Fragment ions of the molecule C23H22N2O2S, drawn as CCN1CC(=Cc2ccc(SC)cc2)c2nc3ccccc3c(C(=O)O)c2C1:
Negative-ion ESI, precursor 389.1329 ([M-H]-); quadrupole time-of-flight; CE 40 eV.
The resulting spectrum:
**S [over 30%]** 345.144 [C22H21N2S-] 330.121 [C21H18N2S-] 302.090 [C19H14N2S-] 301.082 [C19H13N2S-]
**M [5 to 30%]** 329.113 [C21H17N2S-] 315.098 [C20H15N2S-] 300.074 [C19H12N2S-] 288.085 [C19H14NS-] 274.070 [C18H12NS-] 122.020 [C7H6S-]
**W [up to 5%]** 317.111 [C20H17N2S-] 286.068 273.063 109.011 [C6H5S-]
